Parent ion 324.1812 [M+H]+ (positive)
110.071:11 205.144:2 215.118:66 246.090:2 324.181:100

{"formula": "C18H21N5O", "fragments": "215.118 C13H15N2O+, 110.071 C5H8N3+", "rdbe": "11", "smiles": "c1ccc2oc(C3CCCN(Cc4nnc5n4CCC5)C3)nc2c1", "instrument": "Orbitrap ID-X", "collision_energy": "20% (normalized)"}
